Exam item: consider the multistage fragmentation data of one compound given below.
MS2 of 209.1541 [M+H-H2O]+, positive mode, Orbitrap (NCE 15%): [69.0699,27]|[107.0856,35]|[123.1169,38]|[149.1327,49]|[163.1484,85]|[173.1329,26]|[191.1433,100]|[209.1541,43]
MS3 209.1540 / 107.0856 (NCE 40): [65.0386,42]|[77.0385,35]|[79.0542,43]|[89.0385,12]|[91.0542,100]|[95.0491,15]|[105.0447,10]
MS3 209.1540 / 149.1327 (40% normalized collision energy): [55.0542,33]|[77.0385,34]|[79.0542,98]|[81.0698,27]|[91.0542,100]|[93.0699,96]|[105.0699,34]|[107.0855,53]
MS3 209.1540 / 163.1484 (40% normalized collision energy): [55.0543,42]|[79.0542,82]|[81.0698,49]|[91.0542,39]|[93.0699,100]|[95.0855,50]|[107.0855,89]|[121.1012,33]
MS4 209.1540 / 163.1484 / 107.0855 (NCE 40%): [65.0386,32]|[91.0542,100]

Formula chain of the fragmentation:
C13H21O2+, minus C5H10O2 gives C8H11+
C13H21O2+, minus C2H4O2 gives C11H17+
C13H21O2+, minus CH2O2 gives C12H19+, minus C4H8 gives C8H11+
Assigned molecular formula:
C13H22O3
Q: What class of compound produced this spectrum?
Fatty alcohols
Canonical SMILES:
CC(O)C(C)CCCCCC1C=CC(=O)O1
Compound:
(2S)-2-[(6S)-7-hydroxy-6-methyloctyl]-2H-furan-5-one
